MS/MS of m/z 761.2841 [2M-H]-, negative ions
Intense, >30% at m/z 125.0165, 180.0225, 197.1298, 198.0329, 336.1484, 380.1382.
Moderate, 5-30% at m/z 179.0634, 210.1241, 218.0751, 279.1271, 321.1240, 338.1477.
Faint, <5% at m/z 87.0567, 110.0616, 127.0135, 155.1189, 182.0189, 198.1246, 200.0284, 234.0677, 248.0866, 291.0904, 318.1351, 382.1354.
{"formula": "C18H24ClN3O4", "fragments": "336.1484 C17H23ClN3O2-; 198.0329 C9H9ClNO2-; 197.1298 C10H17N2O2-; 180.0225 C9H7ClNO-; 125.0165 C7H6Cl-", "smiles": "CN(C)C(=O)N1CCC(C(=O)N(CC(=O)O)Cc2ccc(Cl)cc2)CC1", "instrument": "Bruker timsTOF Pro 2", "collision_energy": "60 eV", "ccs": "279.1"}
